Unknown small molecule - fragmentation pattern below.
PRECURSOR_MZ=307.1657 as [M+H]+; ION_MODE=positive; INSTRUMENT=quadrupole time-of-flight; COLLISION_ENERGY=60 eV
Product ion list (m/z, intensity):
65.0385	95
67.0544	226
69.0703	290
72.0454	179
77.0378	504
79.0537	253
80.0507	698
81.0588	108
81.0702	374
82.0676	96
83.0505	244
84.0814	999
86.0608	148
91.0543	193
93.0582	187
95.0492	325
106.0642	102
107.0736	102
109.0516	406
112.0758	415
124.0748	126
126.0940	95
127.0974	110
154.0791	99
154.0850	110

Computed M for [M+H]+: 307.1657 - 1.0073 = 306.1584
Within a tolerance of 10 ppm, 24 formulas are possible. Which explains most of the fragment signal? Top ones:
C9H22N8O2S -0.7 ppm, 97%
C16H22N2O4 +1.5 ppm, 95%
C10H23N6O3P +4.9 ppm, 97%
Fragment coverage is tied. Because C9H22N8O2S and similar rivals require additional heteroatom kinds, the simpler C16H22N2O4 is chosen (+1.5 ppm; RDBE 7).
MS2 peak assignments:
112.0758 C6H10NO+, loss of C10H13NO3
95.0492 C6H7O+, loss of C10H16N2O3
84.0814 C5H10N+, loss of C11H13NO4
81.0702 C6H9+, loss of C10H14N2O4
80.0507 C5H6N+, loss of C11H17NO4
77.0378 C6H5+, loss of C10H18N2O4
69.0703 C5H9+, loss of C11H14N2O4
Fragmentation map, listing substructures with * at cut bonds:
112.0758 *C1CCCCC(=O)N1
95.0492 *CC(*)c1ccco1
What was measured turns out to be O=C1CCCCC(CC(=O)N2CCOC(c3ccco3)C2)N1, i.e. C16H22N2O4.
